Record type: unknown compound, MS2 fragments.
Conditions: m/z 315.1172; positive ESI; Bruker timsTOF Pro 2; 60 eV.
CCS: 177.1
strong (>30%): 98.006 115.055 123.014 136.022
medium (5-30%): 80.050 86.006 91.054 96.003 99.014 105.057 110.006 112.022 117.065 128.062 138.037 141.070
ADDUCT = [M+H]+
FORMULA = C17H18N2O2S
NAME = N-({bicyclo[4.2.0]octa-1,3,5-trien-7-yl}methyl)-2-(oxolan-2-yl)-1,3-thiazole-5-carboxamide
SMILES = O=C(NCC1Cc2ccccc21)c1cnc(C2CCCO2)s1
